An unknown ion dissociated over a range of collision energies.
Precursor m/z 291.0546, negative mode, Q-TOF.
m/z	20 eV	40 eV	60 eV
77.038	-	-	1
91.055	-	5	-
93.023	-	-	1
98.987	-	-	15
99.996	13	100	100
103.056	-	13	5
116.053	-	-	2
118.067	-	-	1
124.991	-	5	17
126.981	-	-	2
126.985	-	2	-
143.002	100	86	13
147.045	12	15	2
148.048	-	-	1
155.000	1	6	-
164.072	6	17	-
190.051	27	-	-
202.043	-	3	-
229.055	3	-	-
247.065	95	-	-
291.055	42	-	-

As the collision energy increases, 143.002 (C5H4ClN2O-) gives way to 99.996 (C4H3ClN-) as the dominant ion.
{"adduct": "[M-H]-", "fragments": "247.065 C13H12ClN2O-, 190.051 C10H8NO3-, 164.072 C9H10NO2-, 147.045 C9H7O2-, 143.002 C5H4ClN2O-, 124.991 C5H2ClN2-, 103.056 C8H7-, 99.996 C4H3ClN-", "formula": "C14H13ClN2O3", "smiles": "O=C(NC(Cc1ccccc1)C(=O)O)c1cc(Cl)c[nH]1", "name": "(2R)-2-[(4-chloro-1H-pyrrol-2-yl)formamido]-3-phenylpropanoic acid"}
